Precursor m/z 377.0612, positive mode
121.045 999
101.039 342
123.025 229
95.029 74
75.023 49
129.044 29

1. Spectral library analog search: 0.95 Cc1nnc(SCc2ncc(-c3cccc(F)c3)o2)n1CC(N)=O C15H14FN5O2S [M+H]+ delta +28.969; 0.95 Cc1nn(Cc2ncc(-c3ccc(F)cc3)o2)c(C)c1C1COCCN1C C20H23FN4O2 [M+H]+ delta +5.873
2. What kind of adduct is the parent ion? [M+H]+
3. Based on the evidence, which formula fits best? C17H13FN2O5S
4. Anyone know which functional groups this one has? ester; sulfonamide; benzene ring; aryl fluoride
5. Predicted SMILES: NS(=O)(=O)c1ccc(C(=O)OCc2ncc(-c3ccc(F)cc3)o2)cc1
6. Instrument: Bruker timsTOF Pro 2
7. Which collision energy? 60 eV
8. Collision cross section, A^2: 195.4
